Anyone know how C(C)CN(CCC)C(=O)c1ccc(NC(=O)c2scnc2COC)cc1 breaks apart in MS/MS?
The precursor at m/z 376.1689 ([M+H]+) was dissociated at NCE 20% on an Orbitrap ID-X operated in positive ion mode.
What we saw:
43.0542 29
86.0598 48
128.1066 134
156.0110 461
235.1799 35
243.0221 457
275.0487 109
344.1423 999
376.1684 496
